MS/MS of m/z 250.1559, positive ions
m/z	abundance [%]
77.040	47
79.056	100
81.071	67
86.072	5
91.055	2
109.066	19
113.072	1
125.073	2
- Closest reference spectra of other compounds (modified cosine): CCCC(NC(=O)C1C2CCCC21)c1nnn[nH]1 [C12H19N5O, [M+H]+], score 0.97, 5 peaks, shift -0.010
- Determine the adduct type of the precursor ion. [M+H]+
- Formulas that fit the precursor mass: C13H19N3O2 (+3.6 ppm), C12H24ClNO2 (-3.7 ppm), C8H20ClN7 (+7.0 ppm); 6 CHNOPSFCl formulas within 10 ppm
- Anyone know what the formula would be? C13H19N3O2
- MS2 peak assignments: 81.071 C6H9+, 79.056 C6H7+, 77.040 C6H5+
- Resolved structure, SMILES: C(=O)(NCCc1noc(CC)n1)C1C2CCCC21
- MS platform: Bruker timsTOF Pro 2
- Which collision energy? 60 eV
- Collision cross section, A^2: 161.1
